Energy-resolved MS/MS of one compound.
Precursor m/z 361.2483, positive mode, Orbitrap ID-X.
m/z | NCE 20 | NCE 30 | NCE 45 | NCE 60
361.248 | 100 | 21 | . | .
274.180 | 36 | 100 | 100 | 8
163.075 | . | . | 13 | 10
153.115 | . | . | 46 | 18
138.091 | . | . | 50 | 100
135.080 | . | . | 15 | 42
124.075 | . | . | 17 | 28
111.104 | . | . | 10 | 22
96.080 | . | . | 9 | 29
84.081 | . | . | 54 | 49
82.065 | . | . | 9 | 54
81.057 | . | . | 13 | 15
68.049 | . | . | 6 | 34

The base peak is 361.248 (C21H33N2O3+) when the collision energy is low and 138.091 (C8H12NO+) when it is high.
Q: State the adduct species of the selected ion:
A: [M+H]+
Q: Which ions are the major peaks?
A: 274.180 C17H24NO2+, 163.075 C10H11O2+, 153.115 C9H15NO+, 138.091 C8H12NO+, 135.080 C9H11O+, 124.075 C7H10NO+, 111.104 C7H13N+, 96.080 C6H10N+
Q: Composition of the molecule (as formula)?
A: C21H32N2O3
Q: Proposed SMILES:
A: Cc1cc(C)cc(OCC(=O)N2CCCCC2CCN2CCOCC2)c1
